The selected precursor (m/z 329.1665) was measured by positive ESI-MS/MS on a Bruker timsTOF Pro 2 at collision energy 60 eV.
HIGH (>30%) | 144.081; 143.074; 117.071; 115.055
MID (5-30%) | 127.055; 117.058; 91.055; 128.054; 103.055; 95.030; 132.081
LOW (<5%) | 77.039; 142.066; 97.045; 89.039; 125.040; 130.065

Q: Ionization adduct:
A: [M+H]+
Q: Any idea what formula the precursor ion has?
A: C19H22FN2O2+
Q: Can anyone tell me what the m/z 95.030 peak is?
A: C6H4F+
Q: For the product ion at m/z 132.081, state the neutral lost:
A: C10H12FNO2
Q: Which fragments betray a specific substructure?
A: 77.039 = phenyl
Q: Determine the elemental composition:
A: C19H21FN2O2
Q: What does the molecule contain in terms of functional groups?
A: alcohol; secondary amine; benzene ring; indole; aryl fluoride
Q: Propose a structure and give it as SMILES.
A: OC(CNCCc1c[nH]c2ccccc12)COc1ccc(F)cc1
